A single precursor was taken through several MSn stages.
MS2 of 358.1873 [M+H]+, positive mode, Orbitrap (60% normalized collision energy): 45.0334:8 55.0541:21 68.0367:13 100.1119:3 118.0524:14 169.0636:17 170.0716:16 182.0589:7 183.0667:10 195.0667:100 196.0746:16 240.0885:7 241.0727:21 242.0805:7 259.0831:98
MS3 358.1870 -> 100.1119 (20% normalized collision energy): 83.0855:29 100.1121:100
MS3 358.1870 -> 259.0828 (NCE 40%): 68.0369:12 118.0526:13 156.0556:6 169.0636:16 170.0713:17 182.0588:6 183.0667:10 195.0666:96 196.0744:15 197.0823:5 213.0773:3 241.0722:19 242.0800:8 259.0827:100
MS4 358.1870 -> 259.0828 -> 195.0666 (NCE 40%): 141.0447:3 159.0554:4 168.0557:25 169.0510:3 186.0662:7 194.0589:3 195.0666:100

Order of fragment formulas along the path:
C18H24N5O3+ -(C12H10N4O3)-> C6H14N+
Formula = C18H23N5O3
Smiles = CC(C)(C)C(CO)NC(=O)c1nn(-c2c[n+]([O-])ccn2)c2c1CC1CC21
Name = Olorinab
